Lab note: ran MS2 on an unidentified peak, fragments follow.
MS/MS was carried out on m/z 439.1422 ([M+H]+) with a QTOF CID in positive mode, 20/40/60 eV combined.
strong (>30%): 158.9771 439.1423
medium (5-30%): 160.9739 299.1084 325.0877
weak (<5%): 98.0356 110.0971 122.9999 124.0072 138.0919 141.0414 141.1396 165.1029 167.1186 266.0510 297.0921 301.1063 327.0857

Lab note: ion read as [M+H]+, so M = 439.1422 - 1.0073 = 438.1349 Da.
Considering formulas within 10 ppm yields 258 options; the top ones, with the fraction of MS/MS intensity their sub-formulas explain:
C17H22F4N4O3S +0.1 ppm, 99%
C16H23N8O3PS -0.5 ppm, 100%
C19H24Cl2N6O2 +2.6 ppm, 98%
The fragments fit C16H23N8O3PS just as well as C19H24Cl2N6O2, but the true formula is C19H24Cl2N6O2 (+2.6 ppm, RDBE 10).
Key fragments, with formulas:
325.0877 C16H19Cl2N2O+, loss of C3H6N4O
299.1084 C15H21Cl2N2+, loss of C4H4N4O2
158.9771 C7H5Cl2+, loss of C12H20N6O2
Explained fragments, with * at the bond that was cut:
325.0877 *C(=O)N1CCCC2(CCN(Cc3ccc(Cl)c(Cl)c3)C2)C1
299.1084 *N1CCCC2(CCN(Cc3ccc(Cl)c(Cl)c3)C2)C1
158.9771 *Cc1ccc(Cl)c(Cl)c1
These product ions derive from O=C(NCc1n[nH]c(=O)[nH]1)N1CCCC2(CCN(Cc3ccc(Cl)c(Cl)c3)C2)C1, molecular formula C19H24Cl2N6O2.
